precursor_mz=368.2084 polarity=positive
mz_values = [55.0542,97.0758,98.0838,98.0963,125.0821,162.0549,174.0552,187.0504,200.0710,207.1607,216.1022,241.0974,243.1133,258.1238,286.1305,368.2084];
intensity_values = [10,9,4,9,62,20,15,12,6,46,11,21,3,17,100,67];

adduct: [M+H]+
formula: C20H25N5O2
fragments: 286.1305 C14H16N5O2+; 207.1607 C11H19N4+; 125.0821 C5H9N4+
class: Organoheterocyclic compounds > Quinolines and derivatives > Quinolones and derivatives
groups: benzene ring; pyridine
smiles: C1CCC(n2nnnc2CCCCOc2ccc3[nH]c(=O)ccc3c2)CC1
name: 3,4-Dehydro Cilostazol
instrument: Orbitrap ID-X
collision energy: NCE 20
